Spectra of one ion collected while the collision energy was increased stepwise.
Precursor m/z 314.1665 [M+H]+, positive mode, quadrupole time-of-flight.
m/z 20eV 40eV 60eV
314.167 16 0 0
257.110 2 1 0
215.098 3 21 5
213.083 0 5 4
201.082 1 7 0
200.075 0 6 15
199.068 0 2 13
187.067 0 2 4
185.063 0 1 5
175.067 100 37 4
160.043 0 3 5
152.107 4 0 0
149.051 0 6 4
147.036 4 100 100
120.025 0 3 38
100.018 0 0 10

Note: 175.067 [C10H8FN2+] is the top peak at low CE, replaced by 147.036 [C8H4FN2+] once the energy is high.
For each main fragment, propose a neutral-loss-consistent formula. 215.098 C13H12FN2+; 200.075 C12H9FN2+; 199.068 C12H8FN2+; 175.067 C10H8FN2+; 147.036 C8H4FN2+; 120.025 C7H3FN+
Q: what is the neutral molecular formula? C18H20FN3O
Please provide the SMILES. N#Cc1cc(F)ccc1N1CCC2C(CCC(=O)N2C2CC2)C1
